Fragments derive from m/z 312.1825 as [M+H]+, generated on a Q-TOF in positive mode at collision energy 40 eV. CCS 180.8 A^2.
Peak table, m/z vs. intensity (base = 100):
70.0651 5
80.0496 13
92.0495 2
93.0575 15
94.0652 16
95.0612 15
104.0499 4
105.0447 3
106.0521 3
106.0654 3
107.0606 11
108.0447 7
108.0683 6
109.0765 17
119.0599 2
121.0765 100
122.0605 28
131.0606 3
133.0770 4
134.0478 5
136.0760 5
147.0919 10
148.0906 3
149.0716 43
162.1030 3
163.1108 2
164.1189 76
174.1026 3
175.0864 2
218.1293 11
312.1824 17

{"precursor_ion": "C17H22N5O+", "formula": "C17H21N5O", "rdbe": "10", "groups": "amide; aniline nitrogen; pyridine; piperazine; pyrazole", "smiles": "C1CN(c2ccncc2)CCN1C(=O)C1CC1c1cnn(C)c1"}
